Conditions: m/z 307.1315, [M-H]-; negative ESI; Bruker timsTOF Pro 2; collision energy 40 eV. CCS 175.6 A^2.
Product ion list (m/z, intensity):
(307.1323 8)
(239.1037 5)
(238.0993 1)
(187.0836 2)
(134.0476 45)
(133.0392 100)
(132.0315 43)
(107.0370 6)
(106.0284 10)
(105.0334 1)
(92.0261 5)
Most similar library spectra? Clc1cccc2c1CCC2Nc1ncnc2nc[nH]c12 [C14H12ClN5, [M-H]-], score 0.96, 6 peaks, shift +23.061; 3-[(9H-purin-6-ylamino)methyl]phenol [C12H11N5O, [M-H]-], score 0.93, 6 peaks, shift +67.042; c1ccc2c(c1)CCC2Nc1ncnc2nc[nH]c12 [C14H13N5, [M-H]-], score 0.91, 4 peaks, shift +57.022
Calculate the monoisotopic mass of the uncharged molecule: 308.1386
Which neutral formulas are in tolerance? C16H16N6O (+0.7 ppm), C15H21ClN4O (-5.2 ppm), C18H22F2S (-7.3 ppm), C12H22ClFN4O2 (-8.9 ppm); 34 CHNOPSFCl formulas within 10 ppm
Which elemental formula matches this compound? C16H16N6O
IHD? 12
Proposed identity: N-{3-[({1H-pyrazolo[3,4-d]pyrimidin-4-yl}amino)methyl]phenyl}cyclopropanecarboxamide
2D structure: O=C(Nc1cccc(CNc2ncnc3[nH]ncc23)c1)C1CC1
